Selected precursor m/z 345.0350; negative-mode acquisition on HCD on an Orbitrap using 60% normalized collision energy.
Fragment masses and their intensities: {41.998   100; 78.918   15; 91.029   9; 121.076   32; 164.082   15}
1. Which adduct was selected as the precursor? [M-H]-
2. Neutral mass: 346.0429
3. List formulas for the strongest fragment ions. 78.918 Br-; 41.998 CNO-
4. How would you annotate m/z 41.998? CNO-
5. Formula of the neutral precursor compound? C15H15BrN4O
6. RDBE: 10
7. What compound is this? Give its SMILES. O=C(NN=Cc1ccc(Br)cc1)c1n[nH]c2c1CCCC2
